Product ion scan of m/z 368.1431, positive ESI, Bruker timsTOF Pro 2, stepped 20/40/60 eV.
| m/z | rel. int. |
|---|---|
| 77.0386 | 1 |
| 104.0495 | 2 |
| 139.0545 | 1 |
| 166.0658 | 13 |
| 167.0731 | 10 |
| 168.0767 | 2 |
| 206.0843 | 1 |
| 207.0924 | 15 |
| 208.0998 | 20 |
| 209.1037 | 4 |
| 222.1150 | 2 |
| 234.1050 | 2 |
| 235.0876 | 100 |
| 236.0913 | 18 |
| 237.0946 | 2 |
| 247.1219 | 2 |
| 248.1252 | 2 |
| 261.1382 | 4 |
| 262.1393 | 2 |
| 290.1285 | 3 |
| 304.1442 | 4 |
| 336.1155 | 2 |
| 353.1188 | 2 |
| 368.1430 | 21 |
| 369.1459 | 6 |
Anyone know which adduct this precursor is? [M+H]+. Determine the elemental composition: C20H21N3O2S. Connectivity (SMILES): Cc1nc2cc(C(=O)NCC3(S(C)=O)CC3)ccc2n1-c1ccccc1.
